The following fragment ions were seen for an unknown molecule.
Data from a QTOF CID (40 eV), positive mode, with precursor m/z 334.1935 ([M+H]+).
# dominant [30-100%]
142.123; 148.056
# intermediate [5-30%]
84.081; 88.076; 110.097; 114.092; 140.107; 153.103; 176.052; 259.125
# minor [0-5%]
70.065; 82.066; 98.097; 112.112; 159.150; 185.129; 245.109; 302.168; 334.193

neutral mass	333.1853
precursor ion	C18H25FN3O2+
fragments	259.125 C15H16FN2O+, 176.052 C10H7FNO+, 148.056 C9H7FN+, 142.123 C8H16NO+, 114.092 C6H12NO+, 110.097 C7H12N+, 88.076 C4H10NO+, 84.081 C5H10N+
diagnostic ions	84.081 = tetrahydropyridinium (piperidine type)
formula	C18H24FN3O2
rdbe	8
groups	amide; methoxy; tertiary amine; benzene ring; indole; piperidine; aryl fluoride
name	2-(6-fluoro-1H-indol-3-yl)-N-[1-(2-methoxyethyl)piperidin-4-yl]acetamide
smiles	COCCN1CCC(NC(=O)Cc2c[nH]c3cc(F)ccc23)CC1
